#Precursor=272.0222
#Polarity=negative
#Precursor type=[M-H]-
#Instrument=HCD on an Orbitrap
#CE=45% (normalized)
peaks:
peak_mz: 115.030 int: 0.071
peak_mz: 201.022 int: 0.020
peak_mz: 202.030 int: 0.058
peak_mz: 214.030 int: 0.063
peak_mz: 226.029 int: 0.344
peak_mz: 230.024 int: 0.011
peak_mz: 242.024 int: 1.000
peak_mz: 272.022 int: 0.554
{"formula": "C13H8ClN3O2", "groups": "nitro; benzene ring; imidazole; aryl chloride", "smiles": "O=[N+]([O-])c1ccc2nc(-c3ccc(Cl)cc3)[nH]c2c1"}
